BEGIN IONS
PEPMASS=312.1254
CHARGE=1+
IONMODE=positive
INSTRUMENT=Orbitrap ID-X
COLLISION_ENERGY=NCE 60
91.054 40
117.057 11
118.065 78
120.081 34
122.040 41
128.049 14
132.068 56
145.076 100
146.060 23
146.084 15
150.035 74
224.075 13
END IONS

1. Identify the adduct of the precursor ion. [M+H]+
2. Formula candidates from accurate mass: C16H14FN5O (-0.4 ppm), C8H16ClF2N9 (-1.3 ppm), C19H13N5 (+3.3 ppm), C15H18FNO5 (+3.9 ppm), C13H20F3NO2S (+4.6 ppm); 17 CHNOPSFCl formulas within 5 ppm
3. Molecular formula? C16H14FN5O
4. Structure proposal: c1cccc(C)c1-n1nnc(C(=O)Nc2ccc(F)cc2)c1N
